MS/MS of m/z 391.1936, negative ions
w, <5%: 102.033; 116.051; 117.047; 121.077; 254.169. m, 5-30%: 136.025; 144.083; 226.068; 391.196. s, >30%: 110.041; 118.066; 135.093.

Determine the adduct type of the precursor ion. [M-H]-. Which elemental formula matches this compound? C23H25FN4O. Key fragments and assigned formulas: 226.068 C14H9FNO-; 118.066 C8H8N-; 110.041 C6H5FN-; 102.033 C7H4N-. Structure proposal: Cn1nccc1C1CCN(C(C(=O)Nc2ccc(F)cc2)c2ccccc2)CC1. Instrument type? Bruker timsTOF Pro 2. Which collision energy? 40 eV. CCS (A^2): 204.9.
